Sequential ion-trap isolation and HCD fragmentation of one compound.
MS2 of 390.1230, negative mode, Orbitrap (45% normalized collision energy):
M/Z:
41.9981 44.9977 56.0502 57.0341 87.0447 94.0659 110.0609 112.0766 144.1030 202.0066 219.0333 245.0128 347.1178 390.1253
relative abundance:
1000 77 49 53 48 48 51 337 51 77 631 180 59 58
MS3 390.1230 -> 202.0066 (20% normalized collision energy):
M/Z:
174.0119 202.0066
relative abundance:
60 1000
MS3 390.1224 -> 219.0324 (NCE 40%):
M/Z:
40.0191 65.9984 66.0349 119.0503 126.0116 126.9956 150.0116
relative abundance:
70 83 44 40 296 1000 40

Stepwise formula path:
C19H21ClN3O4- -(C8H16N2O3)-> C11H5ClNO-
C19H21ClN3O4- -(C8H13NO3)-> C11H8ClN2O-
Adduct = [M-H]-
Formula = C19H22ClN3O4
Smiles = COCC1(O)CCN(C(=O)Nc2ccnc(Oc3ccccc3Cl)c2)CC1
